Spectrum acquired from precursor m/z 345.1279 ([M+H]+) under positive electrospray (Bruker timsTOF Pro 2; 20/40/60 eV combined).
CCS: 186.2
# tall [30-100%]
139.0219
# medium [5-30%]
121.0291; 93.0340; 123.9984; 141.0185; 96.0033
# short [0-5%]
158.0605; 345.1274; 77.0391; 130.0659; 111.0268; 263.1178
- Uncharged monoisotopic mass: 344.1195
- What's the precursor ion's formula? C18H21N2O3S+
- Fragment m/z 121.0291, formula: C7H5O2+
- Provide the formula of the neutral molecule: C18H20N2O3S
- RDBE: 10
- Detected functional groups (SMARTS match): amide; phenol; benzene ring; piperazine; thiophene
- Compound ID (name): 3-[4-(5-ethylthiophene-2-carbonyl)piperazine-1-carbonyl]phenol
- Structure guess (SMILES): C1CN(C(=O)c2cccc(O)c2)CCN1C(=O)c1ccc(CC)s1
